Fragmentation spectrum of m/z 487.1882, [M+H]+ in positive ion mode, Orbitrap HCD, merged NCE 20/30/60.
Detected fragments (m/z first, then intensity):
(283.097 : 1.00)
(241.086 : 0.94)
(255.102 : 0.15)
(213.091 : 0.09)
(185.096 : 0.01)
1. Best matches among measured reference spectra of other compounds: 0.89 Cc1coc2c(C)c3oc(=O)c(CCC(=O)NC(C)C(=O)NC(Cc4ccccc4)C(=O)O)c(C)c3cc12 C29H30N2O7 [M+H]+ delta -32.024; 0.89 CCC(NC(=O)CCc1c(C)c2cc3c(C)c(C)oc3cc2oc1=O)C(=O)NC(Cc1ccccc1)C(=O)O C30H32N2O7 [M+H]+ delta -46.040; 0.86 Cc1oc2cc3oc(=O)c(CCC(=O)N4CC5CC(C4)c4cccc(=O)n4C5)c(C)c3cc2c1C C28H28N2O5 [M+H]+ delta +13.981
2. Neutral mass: 486.1791
3. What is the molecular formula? C28H26N2O6
4. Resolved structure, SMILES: Cc1oc2cc3oc(=O)c(CCC(=O)NC(Cc4c[nH]c5ccccc45)C(=O)O)c(C)c3cc2c1C
5. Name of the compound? EiM07-28450
